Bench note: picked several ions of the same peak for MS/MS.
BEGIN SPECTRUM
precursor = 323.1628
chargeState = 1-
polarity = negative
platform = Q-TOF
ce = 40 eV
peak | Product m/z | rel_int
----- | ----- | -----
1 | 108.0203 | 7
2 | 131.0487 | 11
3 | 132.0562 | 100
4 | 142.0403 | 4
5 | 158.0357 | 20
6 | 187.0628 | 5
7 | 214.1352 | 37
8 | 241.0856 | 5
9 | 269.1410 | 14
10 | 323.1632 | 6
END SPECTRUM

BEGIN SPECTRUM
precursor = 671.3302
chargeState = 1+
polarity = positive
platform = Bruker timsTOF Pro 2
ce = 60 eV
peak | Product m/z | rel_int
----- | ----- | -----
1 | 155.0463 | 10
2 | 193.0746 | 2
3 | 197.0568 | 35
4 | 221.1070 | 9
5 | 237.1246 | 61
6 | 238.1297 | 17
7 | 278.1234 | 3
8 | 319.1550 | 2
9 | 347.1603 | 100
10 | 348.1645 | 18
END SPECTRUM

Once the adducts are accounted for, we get 324.1701 from 323.1628 as [M-H]-, 324.1705 from 671.3302 as [2M+Na]+.
Formula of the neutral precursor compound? C17H20N6O. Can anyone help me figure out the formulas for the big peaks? from the [2M+Na]+ precursor, 347.1603 C17H20N6NaO+. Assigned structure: O=C(Cn1ccnn1)Nc1nc2ccccc2n1C1CCCCC1.
